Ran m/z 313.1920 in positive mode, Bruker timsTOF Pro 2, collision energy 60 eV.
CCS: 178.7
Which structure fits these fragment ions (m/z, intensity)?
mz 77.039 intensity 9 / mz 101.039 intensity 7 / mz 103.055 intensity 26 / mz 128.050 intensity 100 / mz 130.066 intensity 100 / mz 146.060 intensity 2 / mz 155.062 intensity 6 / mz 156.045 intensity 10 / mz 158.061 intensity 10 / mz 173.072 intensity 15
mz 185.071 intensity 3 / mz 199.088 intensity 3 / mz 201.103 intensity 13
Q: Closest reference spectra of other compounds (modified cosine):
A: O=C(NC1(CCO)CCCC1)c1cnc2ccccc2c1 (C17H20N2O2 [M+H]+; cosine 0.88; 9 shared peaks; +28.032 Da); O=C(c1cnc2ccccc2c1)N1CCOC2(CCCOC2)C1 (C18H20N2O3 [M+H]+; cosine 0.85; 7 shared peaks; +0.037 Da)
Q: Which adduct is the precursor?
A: [M+H]+
Q: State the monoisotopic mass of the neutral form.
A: 312.1838
Q: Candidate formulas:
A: C14H27F3N2S (+0.1 ppm), C19H24N2O2 (+3.0 ppm), C13H26F2N2O4 (-4.3 ppm); 26 CHNOPSFCl formulas within 10 ppm
Q: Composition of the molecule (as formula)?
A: C19H24N2O2
Q: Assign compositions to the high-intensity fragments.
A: 201.103 C12H13N2O+, 173.072 C10H9N2O+, 156.045 C10H6NO+, 130.066 C9H8N+, 128.050 C9H6N+
Q: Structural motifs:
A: amide, benzene ring, pyridine
Q: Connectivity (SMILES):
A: C(=O)(c1cncc2ccccc12)N(CC)C1CCOC(C)(C)C1
Q: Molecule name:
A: N-(2,2-dimethyloxan-4-yl)-N-ethylisoquinoline-4-carboxamide
